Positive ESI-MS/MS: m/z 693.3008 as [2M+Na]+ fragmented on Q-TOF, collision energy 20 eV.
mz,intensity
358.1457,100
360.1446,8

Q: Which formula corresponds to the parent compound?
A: C18H25NO3S
Q: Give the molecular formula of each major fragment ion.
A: 358.1457 C18H25NNaO3S+
